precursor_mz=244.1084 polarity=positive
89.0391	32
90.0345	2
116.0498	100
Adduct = [M+H]+
Formula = C13H13N3O2
Smiles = CC(C)c1noc(=O)n1Cc1cccc(C#N)c1
Instrument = Bruker timsTOF Pro 2
Collision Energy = 40 eV
Ccs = 159.2
